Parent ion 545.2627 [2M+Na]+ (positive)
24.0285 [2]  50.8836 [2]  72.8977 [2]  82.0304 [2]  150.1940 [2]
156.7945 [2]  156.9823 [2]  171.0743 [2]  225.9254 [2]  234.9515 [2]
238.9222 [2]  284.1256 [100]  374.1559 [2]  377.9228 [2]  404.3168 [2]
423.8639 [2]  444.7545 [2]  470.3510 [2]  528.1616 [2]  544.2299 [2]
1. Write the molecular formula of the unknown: C15H19NO3
2. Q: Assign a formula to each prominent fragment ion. 284.1256 C15H19NNaO3+
3. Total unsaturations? 7
4. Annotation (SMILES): O=C(NC1CCCC1)c1ccc2c(c1)OCCCO2
5. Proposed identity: N-cyclopentyl-3,4-dihydro-2H-1,5-benzodioxepine-7-carboxamide
6. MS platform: Bruker timsTOF Pro 2
7. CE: 60 eV
8. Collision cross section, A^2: 296.0
